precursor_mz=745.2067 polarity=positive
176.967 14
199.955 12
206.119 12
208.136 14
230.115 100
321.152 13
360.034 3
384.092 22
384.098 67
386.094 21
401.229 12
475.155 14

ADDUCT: [2M+Na]+
NEUTRAL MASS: 361.1081
FORMULA: C19H20ClNO4
FRAGMENTS: 230.115 C12H17NNaO2+; 206.119 C12H16NO2+
SMILES: COc1cc2c(cc1OC)CCN(C(=O)c1cc(Cl)ccc1O)CC2
INSTRUMENT: Bruker timsTOF Pro 2
COLLISION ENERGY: 60 eV
CCS: 257.3
